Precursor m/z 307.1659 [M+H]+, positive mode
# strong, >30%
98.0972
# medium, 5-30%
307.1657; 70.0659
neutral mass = 306.1580
candidate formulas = C16H22N2O4 (+2.2 ppm), C11H23ClN6O2 (+5.0 ppm), C16H22F4O (-6.7 ppm); 24 CHNOPSFCl formulas within 10 ppm
formula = C16H22N2O4
rdbe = 7
smiles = CN1CCCCC1C(=O)NCCOc1ccc(C(=O)O)cc1
instrument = Bruker timsTOF Pro 2
collision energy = stepped 20/40/60 eV
ccs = 175.8
